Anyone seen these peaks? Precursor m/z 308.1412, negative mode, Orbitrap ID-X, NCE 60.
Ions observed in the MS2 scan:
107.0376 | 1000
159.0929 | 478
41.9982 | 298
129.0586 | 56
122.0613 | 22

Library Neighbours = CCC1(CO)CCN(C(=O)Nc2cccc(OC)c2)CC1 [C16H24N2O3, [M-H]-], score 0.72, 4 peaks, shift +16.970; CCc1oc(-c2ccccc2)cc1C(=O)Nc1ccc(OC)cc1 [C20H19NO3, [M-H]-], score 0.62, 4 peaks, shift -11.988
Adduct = [M-H]-
Candidate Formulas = C11H19N9S (+0.2 ppm), C18H19N3O2 (+2.4 ppm), C17H24ClNO2 (-3.5 ppm), C10H23N5O4S (+4.5 ppm), C12H21F2N3O4 (-5.0 ppm); 15 CHNOPSFCl formulas within 5 ppm
Formula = C18H19N3O2
Precursor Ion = C18H18N3O2-
Diagnostic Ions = 41.9982 = cyanate
Rdbe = 11
Class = Benzenoids > Benzene and substituted derivatives
Smiles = COc1ccccc1NC(=O)NCCc1c[nH]c2ccccc12
